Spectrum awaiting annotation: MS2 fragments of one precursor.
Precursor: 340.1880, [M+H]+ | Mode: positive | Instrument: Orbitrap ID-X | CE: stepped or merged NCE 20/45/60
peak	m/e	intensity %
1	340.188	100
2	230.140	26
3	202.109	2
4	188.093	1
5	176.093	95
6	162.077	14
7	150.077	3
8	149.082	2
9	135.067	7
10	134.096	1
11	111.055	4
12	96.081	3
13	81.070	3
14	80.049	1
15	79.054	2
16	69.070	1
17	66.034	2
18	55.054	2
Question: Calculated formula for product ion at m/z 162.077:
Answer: C7H8N5+
Question: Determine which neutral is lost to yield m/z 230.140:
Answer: C5H6N2O
Question: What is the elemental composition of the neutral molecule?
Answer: C17H21N7O
Question: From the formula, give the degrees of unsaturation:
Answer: 11
Question: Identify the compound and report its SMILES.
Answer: Cc1cnc(OCC2CCCN(c3ccc4nnc(C)n4n3)C2)nc1
